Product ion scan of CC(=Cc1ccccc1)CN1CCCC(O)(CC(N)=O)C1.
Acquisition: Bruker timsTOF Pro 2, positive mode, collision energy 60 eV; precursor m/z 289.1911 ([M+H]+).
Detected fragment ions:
dominant (> 30 %):
91.055 [C7H7+]
intermediate (5–30 %):
131.086 [C10H11+], 129.070 [C10H9+], 128.063 [C10H8+], 116.063 [C9H8+], 115.055 [C9H7+]
minor (≤ 5 %):
103.055 [C8H7+]
Ion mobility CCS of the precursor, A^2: 171.9
